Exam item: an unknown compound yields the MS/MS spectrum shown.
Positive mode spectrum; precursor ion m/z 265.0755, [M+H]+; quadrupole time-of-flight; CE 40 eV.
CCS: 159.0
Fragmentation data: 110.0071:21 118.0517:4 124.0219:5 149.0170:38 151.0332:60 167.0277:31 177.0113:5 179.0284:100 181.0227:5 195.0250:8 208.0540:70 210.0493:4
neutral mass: 264.0681
precursor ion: C11H13N4O2S+
formula: C11H12N4O2S
groups: amide; urea; pyridine
smiles: c1(C(=O)N(C)C(=O)NC)cnc2snc(C)c2c1
